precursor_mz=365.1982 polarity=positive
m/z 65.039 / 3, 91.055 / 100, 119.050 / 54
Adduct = [M+H]+
Formula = C21H24N4O2
Fragments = 119.050 C8H7O+, 91.055 C7H7+, 65.039 C5H5+
Smiles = C1CN(C(=O)c2ccc(C)cc2)CCC1NC(=O)c1cnc(C2CC2)nc1
Instrument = Bruker timsTOF Pro 2
Collision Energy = 60 eV
Ccs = 196.4
